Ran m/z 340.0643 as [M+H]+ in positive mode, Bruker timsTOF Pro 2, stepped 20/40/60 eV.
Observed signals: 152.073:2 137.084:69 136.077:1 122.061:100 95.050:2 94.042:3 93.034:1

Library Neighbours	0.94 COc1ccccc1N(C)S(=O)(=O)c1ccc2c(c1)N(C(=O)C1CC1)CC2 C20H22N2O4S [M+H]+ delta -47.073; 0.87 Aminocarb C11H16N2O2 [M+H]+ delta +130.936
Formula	C15H14FNO5S
Smiles	CCN(c1cccc(O)c1)S(=O)(=O)c1cc(F)cc(C(=O)O)c1
